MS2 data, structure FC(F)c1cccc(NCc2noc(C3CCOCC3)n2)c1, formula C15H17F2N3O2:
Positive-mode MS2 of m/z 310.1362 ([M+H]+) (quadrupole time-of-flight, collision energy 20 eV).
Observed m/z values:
85.0660 6 C5H9O+
138.0725 7
146.0725 4
156.0628 68 C8H8F2N+
178.0782 7
181.0580 3
198.0846 50 C9H10F2N3+
259.1321 89 C14H17N3O2+
290.1307 100 C15H17FN3O2+
310.1370 51 C15H18F2N3O2+
Collision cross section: 175.0
